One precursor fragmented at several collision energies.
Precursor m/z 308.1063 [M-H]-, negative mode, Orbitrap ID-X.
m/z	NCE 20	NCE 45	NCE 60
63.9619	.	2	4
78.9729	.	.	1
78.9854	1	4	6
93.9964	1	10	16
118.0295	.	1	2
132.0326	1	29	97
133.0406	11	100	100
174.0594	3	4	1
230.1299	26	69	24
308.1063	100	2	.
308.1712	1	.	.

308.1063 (C14H18N3O3S-) dominates at low energy and 133.0406 (C7H5N2O-) at high energy.
FORMULA	C14H19N3O3S
SMILES	c1cccc2nc(NCC3CCN(S(C)(=O)=O)CC3)oc12
